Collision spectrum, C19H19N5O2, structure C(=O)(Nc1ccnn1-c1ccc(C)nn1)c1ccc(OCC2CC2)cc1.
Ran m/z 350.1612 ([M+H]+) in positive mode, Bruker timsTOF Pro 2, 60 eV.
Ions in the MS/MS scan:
(65.039 7) (C5H5+)
(93.034 39) (C6H5O+)
(121.029 100) (C7H5O2+)
CCS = 190.6
